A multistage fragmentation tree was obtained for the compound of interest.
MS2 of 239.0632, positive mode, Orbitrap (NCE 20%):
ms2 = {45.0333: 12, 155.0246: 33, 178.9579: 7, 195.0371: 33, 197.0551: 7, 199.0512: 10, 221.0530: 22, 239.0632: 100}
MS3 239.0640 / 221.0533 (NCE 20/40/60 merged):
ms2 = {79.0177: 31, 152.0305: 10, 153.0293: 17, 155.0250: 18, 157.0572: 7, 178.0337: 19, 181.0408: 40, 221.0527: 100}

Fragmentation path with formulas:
C8H10F3N2O3+, minus H2O gives C8H8F3N2O2+
What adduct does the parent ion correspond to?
[M+H]+
Neutral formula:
C8H9F3N2O3
Chemical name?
1-(2-hydroxyethyl)-3-methyl-5-(trifluoromethyl)-1H-pyrazole-4-carboxylic acid
Canonical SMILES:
Cc1nn(CCO)c(C(F)(F)F)c1C(=O)O
